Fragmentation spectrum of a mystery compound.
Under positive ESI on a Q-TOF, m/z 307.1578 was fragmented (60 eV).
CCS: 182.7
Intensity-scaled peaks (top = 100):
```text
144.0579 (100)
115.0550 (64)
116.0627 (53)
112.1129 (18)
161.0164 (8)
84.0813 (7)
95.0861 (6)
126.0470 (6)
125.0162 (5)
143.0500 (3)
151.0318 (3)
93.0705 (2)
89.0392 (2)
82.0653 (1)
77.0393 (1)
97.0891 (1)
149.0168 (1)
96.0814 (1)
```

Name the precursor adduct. [M+H]+
What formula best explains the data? C17H23ClN2O
Top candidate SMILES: N1(C(=O)C2CC2c2cccc(Cl)c2)CCCCC1C(C)N
Proper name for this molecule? 1-{1-[2-(3-chlorophenyl)cyclopropanecarbonyl]piperidin-2-yl}ethan-1-amine
